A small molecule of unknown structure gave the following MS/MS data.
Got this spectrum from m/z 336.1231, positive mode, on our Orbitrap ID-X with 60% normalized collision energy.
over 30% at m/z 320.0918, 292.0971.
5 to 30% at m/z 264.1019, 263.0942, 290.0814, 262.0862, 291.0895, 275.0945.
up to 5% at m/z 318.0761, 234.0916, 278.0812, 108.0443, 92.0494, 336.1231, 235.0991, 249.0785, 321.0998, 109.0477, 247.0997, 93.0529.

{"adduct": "[M]+", "formula": "C20H18NO4+", "class": "Alkaloids and derivatives / Protoberberine alkaloids and derivatives", "np_class": "Alkaloids > Tyrosine alkaloids > Protoberberine alkaloids", "name": "Epiberberine", "smiles": "COc1cc2c(cc1OC)-c1cc3ccc4c(c3c[n+]1CC2)OCO4"}
